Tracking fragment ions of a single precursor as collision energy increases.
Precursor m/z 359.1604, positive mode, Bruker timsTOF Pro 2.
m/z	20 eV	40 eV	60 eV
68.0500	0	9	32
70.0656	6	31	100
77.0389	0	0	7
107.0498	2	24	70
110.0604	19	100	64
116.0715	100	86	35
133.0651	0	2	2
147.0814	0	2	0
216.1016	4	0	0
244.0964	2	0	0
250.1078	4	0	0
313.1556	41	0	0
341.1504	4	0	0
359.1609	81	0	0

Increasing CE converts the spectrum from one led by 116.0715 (C5H10NO2+) to one led by 70.0656 (C4H8N+).
Question: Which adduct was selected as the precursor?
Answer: [M+H]+
Question: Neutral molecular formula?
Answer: C19H22N2O5
Question: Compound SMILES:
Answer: Cc1noc(C)c1COc1ccc(CC(=O)N2CCCC2C(=O)O)cc1
